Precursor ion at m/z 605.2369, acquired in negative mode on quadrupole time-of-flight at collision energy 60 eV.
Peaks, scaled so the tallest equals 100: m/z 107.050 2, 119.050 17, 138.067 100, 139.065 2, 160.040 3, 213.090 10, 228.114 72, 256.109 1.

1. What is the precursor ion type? [2M-H]-
2. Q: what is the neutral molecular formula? C15H17N3O4
3. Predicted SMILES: n1c(C)cc(C(=O)NCc2ccc(OC)c(C(=O)O)c2)n1C
